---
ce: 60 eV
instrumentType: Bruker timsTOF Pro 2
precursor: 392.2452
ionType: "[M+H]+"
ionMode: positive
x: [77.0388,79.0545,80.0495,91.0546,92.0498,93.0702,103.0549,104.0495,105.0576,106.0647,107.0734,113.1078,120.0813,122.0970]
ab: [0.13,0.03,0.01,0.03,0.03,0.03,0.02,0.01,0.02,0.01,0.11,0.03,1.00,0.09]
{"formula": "C23H29N5O", "groups": "tertiary amine, benzene ring, pyridine, piperazine", "smiles": "Cc1ccc(-c2noc(C(C)N3CCN(Cc4ccc(C)nc4C)CC3)n2)cc1"}
